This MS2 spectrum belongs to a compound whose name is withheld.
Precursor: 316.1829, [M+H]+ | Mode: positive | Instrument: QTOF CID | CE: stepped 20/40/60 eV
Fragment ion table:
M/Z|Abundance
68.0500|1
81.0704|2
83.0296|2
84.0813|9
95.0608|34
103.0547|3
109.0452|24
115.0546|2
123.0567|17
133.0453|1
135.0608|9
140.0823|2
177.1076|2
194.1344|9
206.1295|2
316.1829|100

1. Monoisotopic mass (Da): 315.1747
2. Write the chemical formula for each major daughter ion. 123.0567 C6H7N2O+, 109.0452 C7H6F+, 95.0608 C5H7N2+
3. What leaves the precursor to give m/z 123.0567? C12H16FN
4. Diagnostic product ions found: 109.0452 = fluorobenzyl
5. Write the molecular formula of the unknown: C18H22FN3O
6. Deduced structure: Cn1cc(CC(=O)N2CCCC2(C)Cc2cccc(F)c2)cn1
